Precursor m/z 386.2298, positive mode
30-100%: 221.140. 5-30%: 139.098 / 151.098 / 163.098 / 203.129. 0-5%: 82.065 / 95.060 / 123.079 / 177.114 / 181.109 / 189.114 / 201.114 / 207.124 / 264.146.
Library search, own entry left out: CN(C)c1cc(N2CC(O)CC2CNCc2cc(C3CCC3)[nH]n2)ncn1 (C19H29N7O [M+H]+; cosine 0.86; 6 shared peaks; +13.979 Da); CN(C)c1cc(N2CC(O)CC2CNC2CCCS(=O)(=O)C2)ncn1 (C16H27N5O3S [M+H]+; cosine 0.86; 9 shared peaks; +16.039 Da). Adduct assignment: [M+H]+. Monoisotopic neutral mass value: 385.2226. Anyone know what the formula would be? C19H27N7O2. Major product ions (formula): 221.140 C11H17N4O+; 203.129 C11H15N4+; 163.098 C8H11N4+; 151.098 C7H11N4+; 139.098 C6H11N4+. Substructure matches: amide, alcohol, pyrrolidine, imidazole, pyrimidine. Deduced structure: C1C(O)CN(c2cc(N(C)C)ncn2)C1CNC(=O)C1CC(n2ccnc2)C1. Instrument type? Orbitrap ID-X. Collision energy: 60% (normalized).
